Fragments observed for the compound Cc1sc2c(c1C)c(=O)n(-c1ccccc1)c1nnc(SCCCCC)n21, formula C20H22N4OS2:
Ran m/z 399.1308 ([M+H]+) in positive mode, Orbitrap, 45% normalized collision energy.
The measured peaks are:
329.0528 <100>; 271.0775 <90>; 270.0697 <45>; 255.0462 <31>; 183.0047 <30>; 212.0075 <28>; 171.0351 <18>; 153.0244 <11>; 242.0749 <9>; 256.0541 <8>; 154.0323 <6>; 399.1314 <4>
